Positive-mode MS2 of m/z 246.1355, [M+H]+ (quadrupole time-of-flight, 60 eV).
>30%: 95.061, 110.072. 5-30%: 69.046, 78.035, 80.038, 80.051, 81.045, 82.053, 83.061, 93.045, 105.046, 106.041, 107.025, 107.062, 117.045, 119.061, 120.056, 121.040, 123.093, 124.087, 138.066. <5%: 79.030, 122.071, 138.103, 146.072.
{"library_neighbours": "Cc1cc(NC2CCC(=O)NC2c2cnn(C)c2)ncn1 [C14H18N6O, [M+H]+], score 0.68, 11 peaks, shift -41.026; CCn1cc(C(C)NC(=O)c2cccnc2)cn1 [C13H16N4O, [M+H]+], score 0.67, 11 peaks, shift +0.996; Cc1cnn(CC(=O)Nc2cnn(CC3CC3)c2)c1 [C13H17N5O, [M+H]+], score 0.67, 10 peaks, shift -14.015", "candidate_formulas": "C12H15N5O (+2.3 ppm), C10H20N3O2P (-4.4 ppm), C7H15F4N5 (+7.6 ppm), C11H19NO5 (+7.8 ppm); 8 CHNOPSFCl formulas within 10 ppm", "formula": "C12H15N5O", "precursor_ion": "C12H16N5O+", "fragments": "124.087 C6H10N3+; 110.072 C5H8N3+; 95.061 C5H7N2+", "groups": "amide, pyrazole", "name": "N-(1-ethyl-3,5-dimethyl-1H-pyrazol-4-yl)pyridazine-4-carboxamide", "smiles": "CCn1nc(C)c(NC(=O)c2ccnnc2)c1C"}
